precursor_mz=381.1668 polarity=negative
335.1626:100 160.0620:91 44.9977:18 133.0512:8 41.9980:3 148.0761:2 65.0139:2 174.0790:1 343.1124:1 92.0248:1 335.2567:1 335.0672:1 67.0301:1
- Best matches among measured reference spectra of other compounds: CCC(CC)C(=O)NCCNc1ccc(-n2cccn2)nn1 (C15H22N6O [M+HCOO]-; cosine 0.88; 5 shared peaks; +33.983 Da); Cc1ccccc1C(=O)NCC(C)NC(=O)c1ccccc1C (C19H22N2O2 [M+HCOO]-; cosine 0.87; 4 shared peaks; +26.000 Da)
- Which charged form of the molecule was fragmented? [M+HCOO]-
- Which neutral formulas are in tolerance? C17H30ClFOS (-1.2 ppm), C14H25FN2O6 (-3.2 ppm), C10H21F5N6O (-3.3 ppm), C18H20N6O (-3.8 ppm); 20 CHNOPSFCl formulas within 5 ppm
- Best-fit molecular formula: C18H20N6O
- Determine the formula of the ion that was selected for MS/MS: C19H21N6O3-
- Going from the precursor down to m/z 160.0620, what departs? C12H15NO3
- Structure, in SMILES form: CCc1ccc(C(=O)NCCNc2cc(-n3cccn3)ncn2)cc1
- Instrument: Orbitrap ID-X
- Energy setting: NCE 15/20/60 merged
